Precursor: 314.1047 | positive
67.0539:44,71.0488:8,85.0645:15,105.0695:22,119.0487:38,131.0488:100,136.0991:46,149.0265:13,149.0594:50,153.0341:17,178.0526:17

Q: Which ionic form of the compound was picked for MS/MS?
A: [M+H]+
Q: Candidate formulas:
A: C15H12FN5O2 (-0.3 ppm), C9H17ClF5N3O (-1.9 ppm), C17H16ClN3O (-2.4 ppm), C14H19NO5S (-3.1 ppm), C14H16FNO6 (+4.0 ppm); 23 CHNOPSFCl formulas within 5 ppm
Q: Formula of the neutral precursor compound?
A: C14H19NO5S
Q: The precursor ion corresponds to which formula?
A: C14H20NO5S+
Q: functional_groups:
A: carboxylic acid, sulfonamide, benzene ring
Q: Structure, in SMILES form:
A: O=C(O)c1ccc(CCNS(=O)(=O)CC2CCCO2)cc1
Q: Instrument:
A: Orbitrap ID-X
Q: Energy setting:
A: NCE 30
